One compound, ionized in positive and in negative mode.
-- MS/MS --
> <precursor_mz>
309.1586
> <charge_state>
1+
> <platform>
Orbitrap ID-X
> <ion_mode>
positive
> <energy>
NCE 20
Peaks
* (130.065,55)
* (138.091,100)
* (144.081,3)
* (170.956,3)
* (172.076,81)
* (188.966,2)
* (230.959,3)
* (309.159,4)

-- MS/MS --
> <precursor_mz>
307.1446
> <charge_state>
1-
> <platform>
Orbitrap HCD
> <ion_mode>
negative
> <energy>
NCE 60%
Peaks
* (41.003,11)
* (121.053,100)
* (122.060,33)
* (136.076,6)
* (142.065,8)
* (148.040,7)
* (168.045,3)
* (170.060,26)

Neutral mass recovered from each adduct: 308.1513 from 309.1586 as [M+H]+, 308.1519 from 307.1446 as [M-H]-.
Q: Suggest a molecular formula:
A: C19H20N2O2
Q: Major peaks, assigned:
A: from the [M+H]+ precursor, 172.076 C11H10NO+, 138.091 C8H12NO+, 130.065 C9H8N+
Q: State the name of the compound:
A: 3-(1H-INDOL-4-YL)-N-(2-METHOXY-5-METHYLPHENYL)PROPANAMIDE
Q: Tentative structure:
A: COc1ccc(C)cc1NC(=O)CCc1cccc2[nH]ccc12
